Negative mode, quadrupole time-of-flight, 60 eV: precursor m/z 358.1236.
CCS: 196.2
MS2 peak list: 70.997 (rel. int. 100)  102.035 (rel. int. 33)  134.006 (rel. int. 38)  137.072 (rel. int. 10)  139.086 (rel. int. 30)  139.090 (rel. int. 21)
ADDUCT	[M-H]-
FORMULA	C18H21N3O3S
NAME	3-(4-{[3-oxo-2-(propan-2-yl)piperazin-1-yl]methyl}-1,3-thiazol-2-yl)benzoic acid
SMILES	CC(C)C1C(=O)NCCN1Cc1csc(-c2cccc(C(=O)O)c2)n1
